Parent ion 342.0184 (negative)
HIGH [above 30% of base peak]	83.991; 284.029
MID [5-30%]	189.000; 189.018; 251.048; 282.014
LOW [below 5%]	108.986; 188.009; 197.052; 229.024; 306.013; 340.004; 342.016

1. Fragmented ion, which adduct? [M-H]-
2. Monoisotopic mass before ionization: 343.0249
3. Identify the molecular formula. C16H10FN3OS2
4. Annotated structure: O=c1[nH]c(-c2ccsn2)nc2sc(C)c(-c3ccc(F)cc3)c12
5. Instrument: Bruker timsTOF Pro 2
6. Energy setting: 60 eV
7. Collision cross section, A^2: 179.1
